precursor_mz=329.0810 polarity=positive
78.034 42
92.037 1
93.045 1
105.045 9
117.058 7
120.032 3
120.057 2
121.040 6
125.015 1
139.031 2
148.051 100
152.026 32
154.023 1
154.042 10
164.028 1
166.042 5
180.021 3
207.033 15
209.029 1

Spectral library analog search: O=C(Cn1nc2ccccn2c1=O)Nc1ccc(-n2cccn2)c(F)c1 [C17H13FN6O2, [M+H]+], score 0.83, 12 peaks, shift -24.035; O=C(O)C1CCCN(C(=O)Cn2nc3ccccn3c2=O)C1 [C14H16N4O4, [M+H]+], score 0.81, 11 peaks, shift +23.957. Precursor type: [M+H]+. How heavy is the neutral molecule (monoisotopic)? 328.0727. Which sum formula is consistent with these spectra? C16H13ClN4O2. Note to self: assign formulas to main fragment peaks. 166.042 C9H9ClN+, 154.042 C8H9ClN+, 152.026 C8H7ClN+, 148.051 C7H6N3O+, 117.058 C8H7N+. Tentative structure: O=C(Cn1nc2ccccn2c1=O)N1Cc2cccc(Cl)c2C1. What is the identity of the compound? 2-[2-(4-chloro-2,3-dihydro-1H-isoindol-2-yl)-2-oxoethyl]-2H,3H-[1,2,4]triazolo[4,3-a]pyridin-3-one. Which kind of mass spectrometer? Bruker timsTOF Pro 2. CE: 40 eV.
